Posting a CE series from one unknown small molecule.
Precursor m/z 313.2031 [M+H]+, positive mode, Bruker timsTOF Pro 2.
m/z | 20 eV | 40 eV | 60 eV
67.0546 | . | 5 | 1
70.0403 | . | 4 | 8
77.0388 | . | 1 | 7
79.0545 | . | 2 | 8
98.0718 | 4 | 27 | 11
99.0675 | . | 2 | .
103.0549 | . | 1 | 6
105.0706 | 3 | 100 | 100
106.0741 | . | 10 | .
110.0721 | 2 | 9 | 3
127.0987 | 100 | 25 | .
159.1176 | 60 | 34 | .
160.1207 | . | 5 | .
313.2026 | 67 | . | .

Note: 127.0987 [C5H11N4+] is the top peak at low CE, replaced by 105.0706 [C8H9+] once the energy is high.
1. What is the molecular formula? C18H24N4O
2. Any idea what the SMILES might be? CCn1cnnc1CNC(=O)C1(c2cccc(C)c2)CCCC1
